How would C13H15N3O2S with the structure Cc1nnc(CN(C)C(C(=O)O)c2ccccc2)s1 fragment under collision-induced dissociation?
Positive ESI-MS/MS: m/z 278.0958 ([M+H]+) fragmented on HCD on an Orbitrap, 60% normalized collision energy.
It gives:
above 30% of base peak: 44.049 / 79.054 / 107.049 / 135.044. 5-30%: 95.049. below 5%: 101.017 / 120.081.
